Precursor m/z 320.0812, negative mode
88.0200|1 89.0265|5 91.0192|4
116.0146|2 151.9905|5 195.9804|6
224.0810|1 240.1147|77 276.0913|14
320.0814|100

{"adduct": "[M-H]-", "neutral_mass": "321.0880", "formula": "C15H16ClN3O3", "groups": "carboxylic acid; amide; benzene ring; pyrazole; aryl chloride", "smiles": "CC(C)c1cc(C(=O)Nc2cc(Cl)cc(C(=O)O)c2)n(C)n1", "instrument": "Bruker timsTOF Pro 2", "collision_energy": "stepped 20/40/60 eV", "ccs": "180.6"}
